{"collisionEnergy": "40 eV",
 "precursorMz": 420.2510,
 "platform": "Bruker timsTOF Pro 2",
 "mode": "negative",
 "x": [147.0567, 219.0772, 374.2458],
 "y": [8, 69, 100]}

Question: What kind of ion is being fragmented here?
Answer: [M+HCOO]-
Question: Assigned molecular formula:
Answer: C21H33N3O3
Question: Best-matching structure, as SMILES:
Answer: O=C(NCc1cccc(NC(=O)COC)c1)N1CCC(C)(C)CC(C)(C)C1
